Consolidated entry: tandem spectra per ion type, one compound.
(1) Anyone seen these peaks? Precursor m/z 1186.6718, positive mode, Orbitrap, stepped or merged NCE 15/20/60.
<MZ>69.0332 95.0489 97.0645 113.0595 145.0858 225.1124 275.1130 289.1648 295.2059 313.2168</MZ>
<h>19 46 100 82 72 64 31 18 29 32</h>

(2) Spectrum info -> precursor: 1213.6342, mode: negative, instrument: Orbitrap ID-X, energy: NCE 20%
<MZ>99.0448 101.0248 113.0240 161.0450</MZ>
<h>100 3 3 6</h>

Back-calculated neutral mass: 1168.6380 from 1186.6718 as [M+NH4]+; 1168.6360 from 1213.6342 as [M+HCOO]-.
formula	C60H96O22
fragments	from the [M+NH4]+ precursor, 313.2168 C21H29O2+; 275.1130 C12H19O7+; 113.0595 C6H9O2+; 97.0645 C6H9O+; 95.0489 C6H7O+
smiles	CC=C(C)C(=O)OC1CC2C(CC=C3CC(OC4CC(OC)C(OC5CC(OC)C(OC6CC(OC)C(OC7CC(OC)C(OC8OC(CO)C(O)C(O)C8O)C(C)O7)C(C)O6)C(C)O5)C(C)O4)CCC32C)C2(O)CCC(C(C)=O)C12C
reported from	Hoodia gordonii
